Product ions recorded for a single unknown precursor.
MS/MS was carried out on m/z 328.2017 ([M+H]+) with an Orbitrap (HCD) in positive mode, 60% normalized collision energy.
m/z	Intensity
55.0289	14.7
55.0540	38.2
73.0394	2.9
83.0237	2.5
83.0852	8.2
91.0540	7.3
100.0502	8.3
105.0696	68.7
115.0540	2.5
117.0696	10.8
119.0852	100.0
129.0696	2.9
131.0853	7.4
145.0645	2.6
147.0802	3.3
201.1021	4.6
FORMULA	C19H25N3O2
NAME	N-cyclohexyl-2-{5-[2-(3-methylphenyl)ethyl]-1,2,4-oxadiazol-3-yl}acetamide
SMILES	Cc1cccc(CCc2nc(CC(=O)NC3CCCCC3)no2)c1
